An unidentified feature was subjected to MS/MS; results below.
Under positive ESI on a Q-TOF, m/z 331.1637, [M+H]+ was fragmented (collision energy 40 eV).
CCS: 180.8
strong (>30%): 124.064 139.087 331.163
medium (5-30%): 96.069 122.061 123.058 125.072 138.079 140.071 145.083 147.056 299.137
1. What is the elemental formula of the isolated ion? C16H22F3N2O2+
2. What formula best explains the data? C16H21F3N2O2
3. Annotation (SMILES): COc1ccc(NC(=O)CC2CCC(C(F)(F)F)CC2)c(C)n1
4. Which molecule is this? N-(6-methoxy-2-methylpyridin-3-yl)-2-[4-(trifluoromethyl)cyclohexyl]acetamide
